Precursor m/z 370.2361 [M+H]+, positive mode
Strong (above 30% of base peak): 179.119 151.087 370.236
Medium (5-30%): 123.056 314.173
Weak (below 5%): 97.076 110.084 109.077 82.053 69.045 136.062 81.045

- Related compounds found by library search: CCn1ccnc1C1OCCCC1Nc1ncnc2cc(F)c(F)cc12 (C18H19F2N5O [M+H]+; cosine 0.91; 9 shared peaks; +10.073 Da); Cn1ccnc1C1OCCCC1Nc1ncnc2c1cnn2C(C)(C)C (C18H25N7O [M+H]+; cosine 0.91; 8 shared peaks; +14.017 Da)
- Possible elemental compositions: C19H27N7O (+3.0 ppm), C17H37FNO2PS (+5.8 ppm), C18H34F3NOS (-6.8 ppm); 33 CHNOPSFCl formulas within 10 ppm
- Which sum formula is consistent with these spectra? C19H27N7O
- Precursor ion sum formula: C19H28N7O+
- Fragment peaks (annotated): 179.119 C10H15N2O+; 151.087 C8H11N2O+; 123.056 C6H7N2O+
- Can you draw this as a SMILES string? CCn1ccnc1C1OCCCC1Nc1ncnc2c1cnn2C(C)(C)C
- Which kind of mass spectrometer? Bruker timsTOF Pro 2
- Energy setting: stepped 20/40/60 eV
- CCS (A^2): 195.3
